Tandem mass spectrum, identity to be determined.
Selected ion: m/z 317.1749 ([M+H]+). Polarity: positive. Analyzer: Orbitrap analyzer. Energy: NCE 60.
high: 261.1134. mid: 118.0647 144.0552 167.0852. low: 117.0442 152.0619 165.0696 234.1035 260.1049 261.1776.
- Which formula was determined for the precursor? C20H21N4+
- Write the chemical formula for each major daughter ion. 261.1134 C16H13N4+
- Write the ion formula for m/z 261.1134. C16H13N4+
- Product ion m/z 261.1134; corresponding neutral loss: C4H8
- What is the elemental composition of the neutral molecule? C20H20N4
- Elucidated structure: c1cccc2nc3c(nc(-c4ccc(C)cc4)n3C(C)CC)nc12
